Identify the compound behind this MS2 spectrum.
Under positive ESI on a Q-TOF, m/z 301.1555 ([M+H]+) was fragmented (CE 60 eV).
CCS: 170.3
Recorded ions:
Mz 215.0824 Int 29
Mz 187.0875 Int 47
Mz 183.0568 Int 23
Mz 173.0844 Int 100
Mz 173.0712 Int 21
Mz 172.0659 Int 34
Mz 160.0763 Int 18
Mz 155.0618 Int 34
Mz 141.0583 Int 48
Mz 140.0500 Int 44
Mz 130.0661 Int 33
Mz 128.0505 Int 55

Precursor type [M+H]+; M(neutral) = 301.1555 - 1.0073 = 300.1482 Da.
Against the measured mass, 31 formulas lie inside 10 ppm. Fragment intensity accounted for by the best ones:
C8H22FN6O3P +2.4 ppm, 65%
C17H20N2O3 +2.8 ppm, 93%
C15H17FN6 -5.5 ppm, 82%
C10H17FN8O2 +7.9 ppm, 73%
With C17H20N2O3, the peak at m/z 215.0824 becomes C12H11N2O2+; with C15H17FN6 it stays unassigned.
Preferred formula C17H20N2O3 -- +2.8 ppm, RDBE 9, strongest fragment support.
Here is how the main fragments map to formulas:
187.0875 C11H11N2O+, loss of C6H10O2
173.0844 C11H11NO+, loss of C6H10NO2
172.0659 C10H8N2O+, loss of C7H13O2
155.0618 C10H7N2+, loss of C7H14O3
141.0583 C10H7N+, loss of C7H14NO3
140.0500 C10H6N+, loss of C7H15NO3
128.0505 C9H6N+, loss of C8H15NO3
Suggested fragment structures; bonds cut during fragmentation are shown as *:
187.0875 *NCc1cc(OC)nc2ccccc12
173.0844 *Cc1cc(OC)nc2ccccc12
172.0659 *NCc1cc(O*)nc2ccccc12
155.0618 *NCc1cc(*)nc2ccccc12
Solution: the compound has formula C17H20N2O3 and SMILES COc1cc(CNC(=O)C2(OC)CCC2)c2ccccc2n1.
